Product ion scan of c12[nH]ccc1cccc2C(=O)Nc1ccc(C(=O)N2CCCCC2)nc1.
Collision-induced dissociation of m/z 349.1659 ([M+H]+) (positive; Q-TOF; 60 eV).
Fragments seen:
MAJOR: 144.0450 [C9H6NO+],116.0498 [C8H6N+],93.0448 [C5H5N2+]
MODERATE: 236.0825 [C14H10N3O+],181.0766,154.0660,143.0606 [C9H7N2+],142.0533 [C9H6N2+],121.0399 [C6H5N2O+],89.0387
Collision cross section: 191.7
